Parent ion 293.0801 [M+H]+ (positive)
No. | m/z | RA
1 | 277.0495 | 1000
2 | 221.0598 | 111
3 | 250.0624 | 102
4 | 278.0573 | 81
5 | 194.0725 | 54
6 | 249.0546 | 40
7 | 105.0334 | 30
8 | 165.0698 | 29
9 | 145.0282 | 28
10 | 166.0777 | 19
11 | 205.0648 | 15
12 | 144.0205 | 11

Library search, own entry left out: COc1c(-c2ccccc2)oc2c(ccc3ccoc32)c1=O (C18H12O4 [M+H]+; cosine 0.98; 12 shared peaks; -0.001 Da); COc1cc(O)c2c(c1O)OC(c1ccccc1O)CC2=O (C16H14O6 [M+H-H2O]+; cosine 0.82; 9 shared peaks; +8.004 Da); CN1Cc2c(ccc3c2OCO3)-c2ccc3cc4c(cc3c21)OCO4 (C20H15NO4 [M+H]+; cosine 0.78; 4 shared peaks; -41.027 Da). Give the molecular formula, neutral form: C18H12O4. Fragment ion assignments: 278.0573 C17H10O4+; 277.0495 C17H9O4+; 250.0624 C16H10O3+; 249.0546 C16H9O3+. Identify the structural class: Phenylpropanoids and polyketides / Flavonoids. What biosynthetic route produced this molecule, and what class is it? Shikimates and Phenylpropanoids > Flavonoids > Flavonols. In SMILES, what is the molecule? COc1c(-c2ccccc2)oc2c(ccc3occc32)c1=O. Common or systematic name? Karanjin. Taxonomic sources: Pongamia pinnata, Lonchocarpus heptaphyllus, Millettia pulchra, Millettia leucantha. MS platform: Orbitrap ID-X. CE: NCE 60.
